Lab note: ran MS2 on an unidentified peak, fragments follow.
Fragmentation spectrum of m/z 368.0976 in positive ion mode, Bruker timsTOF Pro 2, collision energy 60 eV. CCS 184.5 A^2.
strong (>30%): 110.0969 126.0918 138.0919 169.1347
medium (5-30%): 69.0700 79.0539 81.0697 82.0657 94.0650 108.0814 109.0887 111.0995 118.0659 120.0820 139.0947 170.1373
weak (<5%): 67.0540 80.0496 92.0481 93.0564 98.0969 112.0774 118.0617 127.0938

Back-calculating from [M+H]+, 368.0976 - 1.0073 yields a neutral mass of 367.0903 Da.
Elemental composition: C16H22BrN3O2, +2.1 ppm, RDBE 7.
Taking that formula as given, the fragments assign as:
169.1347 C9H17N2O+, loss of C7H6BrNO
138.0919 C8H12NO+, loss of C8H11BrN2O
126.0918 C7H12NO+, loss of C9H11BrN2O
120.0820 C8H10N+, loss of C8H13BrN2O2
110.0969 C7H12N+, loss of C9H11BrN2O2
109.0887 C7H11N+, loss of C9H12BrN2O2
108.0814 C7H10N+, loss of C9H13BrN2O2
82.0657 C5H8N+, loss of C11H15BrN2O2
81.0697 C6H9+, loss of C10H14BrN3O2
These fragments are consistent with 1-{1-[(3-bromophenyl)carbamoyl]ethyl}-N-methylpiperidine-4-carboxamide, C16H22BrN3O2 (CNC(=O)C1CCN(C(C)C(=O)Nc2cccc(Br)c2)CC1).
